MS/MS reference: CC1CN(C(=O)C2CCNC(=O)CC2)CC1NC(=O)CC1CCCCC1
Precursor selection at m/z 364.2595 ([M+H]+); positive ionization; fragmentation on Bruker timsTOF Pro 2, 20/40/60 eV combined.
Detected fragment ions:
69.0699;0.05 C5H9+, 84.0809;0.20 C5H10N+, 97.1015;0.09 C7H13+, 101.1076;0.23 C5H13N2+, 112.0760;0.24 C6H10NO+, 139.0871;0.02 C7H11N2O+, 140.0711;0.19 C7H10NO2+, 223.1439;0.05 C12H19N2O2+, 225.1969;1.00 C13H25N2O+, 240.1711;0.18 C12H22N3O2+,
364.2594;0.46 C20H34N3O3+
